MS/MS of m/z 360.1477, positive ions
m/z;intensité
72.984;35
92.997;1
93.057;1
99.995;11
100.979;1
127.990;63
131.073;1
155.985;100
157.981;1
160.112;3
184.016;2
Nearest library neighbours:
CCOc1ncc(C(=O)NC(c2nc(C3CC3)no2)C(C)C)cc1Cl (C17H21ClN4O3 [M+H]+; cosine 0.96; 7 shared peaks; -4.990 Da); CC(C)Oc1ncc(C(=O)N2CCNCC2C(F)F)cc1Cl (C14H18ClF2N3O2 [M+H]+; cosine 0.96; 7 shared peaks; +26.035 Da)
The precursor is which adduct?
[M+H]+
What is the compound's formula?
C19H22ClN3O2
Elemental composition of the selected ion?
C19H23ClN3O2+
Give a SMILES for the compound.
CCOc1ncc(C(=O)N2CCC(Cc3ccccn3)CC2)cc1Cl
MS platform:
Bruker timsTOF Pro 2
Which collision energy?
60 eV
CCS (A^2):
189.4
